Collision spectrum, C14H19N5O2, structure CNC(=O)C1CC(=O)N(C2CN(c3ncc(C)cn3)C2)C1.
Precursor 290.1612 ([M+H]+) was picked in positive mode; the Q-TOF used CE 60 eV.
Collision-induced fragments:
80.0501	70	C5H6N+
81.0454	90	C4H5N2+
93.0453	822	C5H5N2+
94.0656	75	C6H8N+
95.0613	163	C5H7N2+
108.0564	135	C5H6N3+
111.0561	52	C5H7N2O+
121.0768	110	C7H9N2+
122.0721	879	C6H8N3+
126.0557	58	C6H8NO2+
133.0640	50
134.0718	66	C7H8N3+
146.0726	62	C8H8N3+
147.0802	205
148.0879	999	C8H10N3+
160.0882	88	C9H10N3+
